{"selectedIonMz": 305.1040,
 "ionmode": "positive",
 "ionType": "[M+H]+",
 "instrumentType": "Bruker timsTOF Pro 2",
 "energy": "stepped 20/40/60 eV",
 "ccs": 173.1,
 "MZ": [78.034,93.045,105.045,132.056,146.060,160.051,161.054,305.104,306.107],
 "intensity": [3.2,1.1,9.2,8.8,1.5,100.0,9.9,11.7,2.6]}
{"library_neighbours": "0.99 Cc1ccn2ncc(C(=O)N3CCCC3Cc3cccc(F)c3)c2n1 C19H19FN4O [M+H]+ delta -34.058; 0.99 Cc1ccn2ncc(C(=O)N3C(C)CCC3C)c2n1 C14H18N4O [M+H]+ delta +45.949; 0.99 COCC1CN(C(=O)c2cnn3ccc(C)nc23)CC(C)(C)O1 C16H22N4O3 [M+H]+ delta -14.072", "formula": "C17H12N4O2", "smiles": "c1cc(C)nc2c(C(=O)Oc3cnc4ccccc4c3)cnn12"}
